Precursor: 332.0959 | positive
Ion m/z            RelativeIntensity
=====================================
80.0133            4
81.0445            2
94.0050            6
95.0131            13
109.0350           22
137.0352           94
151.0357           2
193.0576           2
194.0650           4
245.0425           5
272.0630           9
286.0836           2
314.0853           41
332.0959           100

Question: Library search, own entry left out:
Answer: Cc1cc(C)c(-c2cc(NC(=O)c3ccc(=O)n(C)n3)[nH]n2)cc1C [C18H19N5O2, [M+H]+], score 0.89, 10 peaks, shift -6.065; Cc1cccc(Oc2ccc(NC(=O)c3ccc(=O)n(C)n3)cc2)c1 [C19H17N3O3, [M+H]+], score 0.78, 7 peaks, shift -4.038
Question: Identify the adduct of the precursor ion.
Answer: [M+H]+
Question: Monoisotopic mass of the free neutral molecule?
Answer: 331.0881
Question: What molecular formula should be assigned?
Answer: C15H11F2N5O2
Question: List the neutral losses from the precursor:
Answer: H2O (water) to 314.0853
Question: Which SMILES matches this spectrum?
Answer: Cn1nc(C(=O)Nc2cc(-c3c(F)cccc3F)[nH]n2)ccc1=O
Question: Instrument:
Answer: Bruker timsTOF Pro 2
Question: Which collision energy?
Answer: stepped 20/40/60 eV
Question: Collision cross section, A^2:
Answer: 174.2
